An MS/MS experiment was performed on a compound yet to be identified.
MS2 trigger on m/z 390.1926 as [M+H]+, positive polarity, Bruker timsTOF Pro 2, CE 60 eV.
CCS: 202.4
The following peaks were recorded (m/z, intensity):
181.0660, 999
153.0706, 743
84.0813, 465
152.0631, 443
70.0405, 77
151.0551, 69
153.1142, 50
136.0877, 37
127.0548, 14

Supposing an [M+H]+ ion, M works out to 390.1926 - 1.0073 = 389.1853 Da.
Of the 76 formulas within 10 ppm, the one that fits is C22H23N5O2 (+0.4 ppm, RDBE 14).
Top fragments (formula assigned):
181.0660 C13H9O+, loss of C9H15N5O
153.1142 C7H13N4+, loss of C15H11NO2
153.0706 C12H9+, loss of C10H15N5O2
152.0631 C12H8+, loss of C10H16N5O2
151.0551 C12H7+, loss of C10H17N5O2
136.0877 C7H10N3+, loss of C15H14N2O2
84.0813 C5H10N+, loss of C17H14N4O2; tetrahydropyridinium (piperidine type)
70.0405 C2H4N3+, loss of C20H20N2O2
Cleaved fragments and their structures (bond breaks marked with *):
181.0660 *C(=O)c1ccc(-c2ccccc2)cc1
153.1142 *N1CCCCC1c1nc[nH]n1
153.0706 *c1ccc(-c2ccccc2)cc1
152.0631 *c1ccc(-c2ccccc2)cc1
Compound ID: N-{2-oxo-2-[2-(1H-1,2,4-triazol-3-yl)piperidin-1-yl]ethyl}-[1,1'-biphenyl]-4-carboxamide; molecular formula C22H23N5O2; SMILES O=C(NCC(=O)N1CCCCC1c1nc[nH]n1)c1ccc(-c2ccccc2)cc1
